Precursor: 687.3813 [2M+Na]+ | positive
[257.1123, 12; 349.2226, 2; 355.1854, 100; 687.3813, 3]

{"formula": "C16H24N6O2", "fragments": "355.1854 C16H24N6NaO2+; 257.1123 C10H14N6NaO+", "groups": "amide, alcohol", "smiles": "CN(C)c1ccc2nnc(CNC(=O)CC3(O)CCCCC3)n2n1", "instrument": "Bruker timsTOF Pro 2", "collision_energy": "stepped 20/40/60 eV", "ccs": "265.1"}
